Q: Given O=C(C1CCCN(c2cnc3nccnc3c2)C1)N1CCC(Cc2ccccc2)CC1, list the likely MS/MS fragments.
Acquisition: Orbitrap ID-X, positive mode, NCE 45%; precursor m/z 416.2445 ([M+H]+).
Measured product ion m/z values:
dominant, above 30% of base peak | 91.054 [C7H7+], 176.143 [C12H18N+], 213.114 [C12H13N4+], 416.244 [C25H30N5O+]
intermediate, 5-30% | 117.070 [C9H9+], 173.082 [C9H9N4+], 174.128 [C12H16N+], 202.123 [C13H16NO+], 215.129 [C12H15N4+], 241.108 [C13H13N4O+], 243.124 [C13H15N4O+]
minor, below 5% | 146.071, 185.082 [C10H9N4+], 187.098 [C10H11N4+], 214.121 [C12H14N4+], 230.154 [C15H20NO+]
